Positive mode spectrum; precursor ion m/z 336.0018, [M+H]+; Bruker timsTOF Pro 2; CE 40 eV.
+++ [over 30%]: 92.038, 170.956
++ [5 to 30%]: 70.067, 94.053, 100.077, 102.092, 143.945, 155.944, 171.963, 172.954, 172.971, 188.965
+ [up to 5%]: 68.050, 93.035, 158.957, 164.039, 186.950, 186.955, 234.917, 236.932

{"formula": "C10H14BrN3O3S", "smiles": "COC1CCN(S(=O)(=O)c2cc(Br)cnc2N)C1"}
